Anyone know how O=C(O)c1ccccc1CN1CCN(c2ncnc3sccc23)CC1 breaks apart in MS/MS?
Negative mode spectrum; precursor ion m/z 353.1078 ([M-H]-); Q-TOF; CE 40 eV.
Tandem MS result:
# m/e | Relative intensity | Annotation
309.115 | 0.234 | C17H17N4S-
283.101 | 0.043 | C15H15N4S-
240.061 | 0.367 | 
190.044 | 0.044 | C9H8N3S-
176.030 | 0.662 | C8H6N3S-
151.011 | 0.056 | 
150.013 | 1.000 | C6H4N3S-
149.018 | 0.478 | C7H5N2S-
135.002 | 0.511 | C6H3N2S-
132.086 | 0.050 | 
132.081 | 0.130 | C9H10N-
123.002 | 0.075 | 
